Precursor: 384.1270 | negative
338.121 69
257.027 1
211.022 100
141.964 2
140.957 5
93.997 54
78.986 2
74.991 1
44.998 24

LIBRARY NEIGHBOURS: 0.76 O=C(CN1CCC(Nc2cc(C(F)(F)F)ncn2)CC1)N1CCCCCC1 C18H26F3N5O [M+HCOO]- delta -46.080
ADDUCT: [M+HCOO]-
CANDIDATE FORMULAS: C10H19F2N7O2S (-0.3 ppm), C12H25N3O4S2 (+0.4 ppm), C9H21ClF3N5O3 (+0.9 ppm), C14H20F3NO5 (-1.7 ppm); 25 CHNOPSFCl formulas within 5 ppm
FORMULA: C12H25N3O4S2
SMILES: CCC(C)(C)CNC(=O)N1CCS(=O)(=NS(C)(=O)=O)CC1
INSTRUMENT: Orbitrap ID-X
COLLISION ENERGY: NCE 20%
